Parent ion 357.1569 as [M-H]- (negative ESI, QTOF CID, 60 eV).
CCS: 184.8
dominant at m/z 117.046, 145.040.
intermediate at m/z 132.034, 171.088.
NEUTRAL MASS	358.1641
FORMULA	C18H22N4O4
PRECURSOR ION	C18H21N4O4-
FRAGMENTS	145.040 C8H5N2O-; 132.034 C7H4N2O-; 117.046 C7H5N2-
GROUPS	amide, benzene ring, pyrrolidine, imidazole
SMILES	CNC(=O)C12CCOCC1CN(C(=O)Cn1c(=O)[nH]c3ccccc31)C2
